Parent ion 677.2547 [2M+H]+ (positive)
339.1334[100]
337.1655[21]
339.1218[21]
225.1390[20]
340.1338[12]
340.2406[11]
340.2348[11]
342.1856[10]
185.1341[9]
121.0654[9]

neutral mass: 338.1242
formula: C17H17F3N2O2
fragments: 225.1390 C15H17N2+
smiles: Cc1cc(F)c2nc(O)cc(C(=O)N3CCC(C(F)F)CC3)c2c1
instrument: Bruker timsTOF Pro 2
collision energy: stepped 20/40/60 eV
ccs: 249.3
